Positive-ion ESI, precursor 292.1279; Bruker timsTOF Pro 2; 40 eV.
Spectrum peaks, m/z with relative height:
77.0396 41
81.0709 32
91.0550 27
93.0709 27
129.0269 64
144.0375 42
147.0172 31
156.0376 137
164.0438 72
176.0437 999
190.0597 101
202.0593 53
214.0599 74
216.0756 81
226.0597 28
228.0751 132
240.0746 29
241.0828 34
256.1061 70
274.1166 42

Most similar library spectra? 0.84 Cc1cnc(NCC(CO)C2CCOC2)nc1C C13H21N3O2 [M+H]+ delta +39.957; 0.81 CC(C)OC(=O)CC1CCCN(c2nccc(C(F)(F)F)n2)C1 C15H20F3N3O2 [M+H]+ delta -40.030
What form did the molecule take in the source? [M+H]+
Which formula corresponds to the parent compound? C12H16F3N3O2
Which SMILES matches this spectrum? OCC(CO)C1CCN(c2nccc(C(F)(F)F)n2)C1
